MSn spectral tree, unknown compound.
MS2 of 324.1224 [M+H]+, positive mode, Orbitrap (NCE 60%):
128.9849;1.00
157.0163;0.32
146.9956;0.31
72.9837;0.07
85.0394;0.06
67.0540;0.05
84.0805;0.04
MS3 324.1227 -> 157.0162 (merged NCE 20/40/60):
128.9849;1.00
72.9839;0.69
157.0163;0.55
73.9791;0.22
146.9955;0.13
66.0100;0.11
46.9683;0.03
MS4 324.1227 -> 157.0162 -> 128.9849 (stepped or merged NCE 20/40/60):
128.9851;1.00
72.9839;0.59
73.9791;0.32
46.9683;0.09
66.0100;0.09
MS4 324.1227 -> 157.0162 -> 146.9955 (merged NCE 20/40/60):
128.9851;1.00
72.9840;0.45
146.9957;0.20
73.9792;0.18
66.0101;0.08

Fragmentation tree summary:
C14H19ClN5O2+ -(C8H13N3O)-> C6H6ClN2O+ -(C2H4)-> C4H2ClN2O+
Q: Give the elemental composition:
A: C14H18ClN5O2
Q: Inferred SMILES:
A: CCn1ncc(Cl)c1C(=O)NC1CCCC1Oc1cn[nH]c1
